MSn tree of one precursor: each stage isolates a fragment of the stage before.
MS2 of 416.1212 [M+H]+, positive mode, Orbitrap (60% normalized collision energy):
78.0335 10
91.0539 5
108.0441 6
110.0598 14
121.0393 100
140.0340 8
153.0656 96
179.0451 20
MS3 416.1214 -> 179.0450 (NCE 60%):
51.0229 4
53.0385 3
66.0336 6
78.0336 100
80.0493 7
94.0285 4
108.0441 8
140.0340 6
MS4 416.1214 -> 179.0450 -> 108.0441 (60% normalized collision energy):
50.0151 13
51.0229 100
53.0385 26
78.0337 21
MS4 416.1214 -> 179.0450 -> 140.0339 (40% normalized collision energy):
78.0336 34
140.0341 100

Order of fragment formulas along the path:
C21H17F3N3O3+ -(C13H10F3N)-> C8H7N2O3+ -(C2HNO2)-> C6H6NO+
C21H17F3N3O3+ -(C13H10F3N)-> C8H7N2O3+ -(C2HN)-> C6H6NO3+
Formula	C21H16F3N3O3
Smiles	COc1ccncc1C(=O)NC(=O)Nc1ccc(-c2ccccc2)c(C(F)(F)F)c1
Name	S1P1 Agonist III
